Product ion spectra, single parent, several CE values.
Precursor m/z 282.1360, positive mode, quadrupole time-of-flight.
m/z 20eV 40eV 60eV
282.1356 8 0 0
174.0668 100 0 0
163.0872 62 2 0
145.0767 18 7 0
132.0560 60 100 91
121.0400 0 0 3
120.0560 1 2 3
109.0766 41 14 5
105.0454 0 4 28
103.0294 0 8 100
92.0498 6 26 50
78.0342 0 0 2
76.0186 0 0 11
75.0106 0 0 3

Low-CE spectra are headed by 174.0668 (C9H8N3O+); high-CE spectra are headed by 103.0294 (C6H3N2+).
ADDUCT: [M+H]+
FRAGMENTS: 174.0668 C9H8N3O+, 163.0872 C9H11N2O+, 145.0767 C9H9N2+, 132.0560 C7H6N3+, 109.0766 C6H9N2+, 105.0454 C6H5N2+, 103.0294 C6H3N2+, 92.0498 C6H6N+
FORMULA: C15H15N5O
SMILES: c1(CNC(=O)CCNc2ccc(C#N)cn2)ccccn1
